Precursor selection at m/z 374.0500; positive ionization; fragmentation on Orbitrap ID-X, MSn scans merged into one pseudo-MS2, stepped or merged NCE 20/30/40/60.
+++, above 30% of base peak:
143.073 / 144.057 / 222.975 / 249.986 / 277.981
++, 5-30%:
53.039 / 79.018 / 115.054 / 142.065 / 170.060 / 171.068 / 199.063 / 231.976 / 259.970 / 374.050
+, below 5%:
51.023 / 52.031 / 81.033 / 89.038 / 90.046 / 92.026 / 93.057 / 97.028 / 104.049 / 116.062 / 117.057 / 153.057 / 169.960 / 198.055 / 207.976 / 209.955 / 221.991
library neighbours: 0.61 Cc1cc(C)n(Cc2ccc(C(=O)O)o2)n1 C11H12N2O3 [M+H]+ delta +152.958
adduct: [M+H]+
formula: C17H16BrN3O2
fragments: 277.981 C12H9BrNO2+, 249.986 C11H9BrNO+, 231.976 C11H7BrN+, 199.063 C12H9NO2+, 171.068 C11H9NO+, 170.060 C11H8NO+, 143.073 C10H9N+, 142.065 C10H8N+
groups: amide, benzene ring, furan, pyrazole, aryl bromide
smiles: Cc1cc(C)n(Cc2ccc(C(=O)Nc3cccc(Br)c3)o2)n1
